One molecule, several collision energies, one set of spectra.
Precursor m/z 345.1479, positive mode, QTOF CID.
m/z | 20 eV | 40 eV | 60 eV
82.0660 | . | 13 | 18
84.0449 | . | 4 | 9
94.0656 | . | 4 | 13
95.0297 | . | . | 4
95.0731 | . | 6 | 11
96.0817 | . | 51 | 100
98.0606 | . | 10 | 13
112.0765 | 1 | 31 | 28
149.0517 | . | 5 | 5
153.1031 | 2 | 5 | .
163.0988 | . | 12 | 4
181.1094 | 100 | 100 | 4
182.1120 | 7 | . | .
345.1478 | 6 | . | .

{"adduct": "[M+H]+", "formula": "C16H17FN6O2", "smiles": "C1CC(O)(Cn2ccnn2)CN1Cc1nc(-c2ccc(F)cc2)no1", "name": "1-{[3-(4-fluorophenyl)-1,2,4-oxadiazol-5-yl]methyl}-3-[(1H-1,2,3-triazol-1-yl)methyl]pyrrolidin-3-ol"}
